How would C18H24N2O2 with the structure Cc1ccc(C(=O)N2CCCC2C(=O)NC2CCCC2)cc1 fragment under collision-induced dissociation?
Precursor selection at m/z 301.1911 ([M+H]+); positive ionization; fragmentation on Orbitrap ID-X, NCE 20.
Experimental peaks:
70.0649,2 C4H8N+; 119.0491,44 C8H7O+; 188.1071,100 C12H14NO+; 216.1022,58 C13H14NO2+
